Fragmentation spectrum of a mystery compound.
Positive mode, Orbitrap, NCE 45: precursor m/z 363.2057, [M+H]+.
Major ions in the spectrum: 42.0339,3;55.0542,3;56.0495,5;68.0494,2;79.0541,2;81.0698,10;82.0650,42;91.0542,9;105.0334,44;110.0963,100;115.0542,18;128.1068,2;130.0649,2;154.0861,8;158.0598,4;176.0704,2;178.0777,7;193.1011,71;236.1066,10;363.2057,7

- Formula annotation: C23H26N2O2
- What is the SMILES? c1cccc(C2c3ccccc3CCN2C(=O)OC2CN3CCC2CC3)c1
- What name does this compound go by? Solifenacin
